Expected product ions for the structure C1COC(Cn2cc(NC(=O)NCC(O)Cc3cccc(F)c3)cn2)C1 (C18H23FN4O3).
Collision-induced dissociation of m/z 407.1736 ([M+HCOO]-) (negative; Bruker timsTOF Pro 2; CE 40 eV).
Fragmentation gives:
84.0092=100
108.0196=7
109.0463=81
150.0718=8
166.0991=8
176.0511=22
194.0620=29
251.1154=9
Collision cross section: 203.6
